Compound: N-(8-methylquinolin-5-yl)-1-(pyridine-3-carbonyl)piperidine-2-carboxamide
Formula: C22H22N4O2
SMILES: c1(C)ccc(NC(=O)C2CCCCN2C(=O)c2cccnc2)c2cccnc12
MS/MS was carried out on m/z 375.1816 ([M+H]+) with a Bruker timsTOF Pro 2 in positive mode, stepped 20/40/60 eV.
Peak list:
Large | 375.1823 [C22H23N4O2+], 264.1137 [C16H14N3O+], 189.1029 [C11H13N2O+], 159.0922 [C10H11N2+], 106.0292 [C6H4NO+]
Medium | 217.0977 [C12H13N2O2+], 158.0842 [C10H10N2+], 78.0340 [C5H4N+]
